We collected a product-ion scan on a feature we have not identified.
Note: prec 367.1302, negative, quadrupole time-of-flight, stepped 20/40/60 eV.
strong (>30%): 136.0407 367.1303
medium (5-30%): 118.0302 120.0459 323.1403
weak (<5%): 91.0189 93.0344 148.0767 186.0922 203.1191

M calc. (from [M-H]-): 367.1302 + 1.0073 = 368.1375 Da
Against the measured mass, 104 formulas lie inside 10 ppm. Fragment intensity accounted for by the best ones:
C20H20N2O5 +0.7 ppm, 100%
C13H20N8O3S -1.2 ppm, 100%
C10H18F2N8O5 +1.8 ppm, 100%
C17H21FN2O6 -2.4 ppm, 100%
C15H21ClN6O3 +3.0 ppm, 100%
Fragment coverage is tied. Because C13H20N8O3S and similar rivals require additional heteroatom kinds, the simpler C20H20N2O5 is chosen (+0.7 ppm; RDBE 12).
Consistent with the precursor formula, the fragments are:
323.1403 C19H19N2O3-, loss of carbon dioxide (CO2)
136.0407 C7H6NO2-, loss of C13H13NO3
120.0459 C7H6NO-, loss of C13H13NO4
118.0302 C7H4NO-, loss of C13H15NO4
93.0344 C6H5O-, loss of C14H14N2O4
Interpreted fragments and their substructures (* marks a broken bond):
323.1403 *CN(C(=O)c1cccc(COc2ccccc2C(N)=O)c1)C1CC1
136.0407 *Oc1ccccc1C(N)=O
120.0459 *c1ccccc1C(N)=O
118.0302 *c1ccccc1C(N)=O
Structure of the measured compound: 2-(1-{3-[(2-carbamoylphenoxy)methyl]phenyl}-N-cyclopropylformamido)acetic acid, C20H20N2O5, NC(=O)c1ccccc1OCc1cccc(C(=O)N(CC(=O)O)C2CC2)c1.
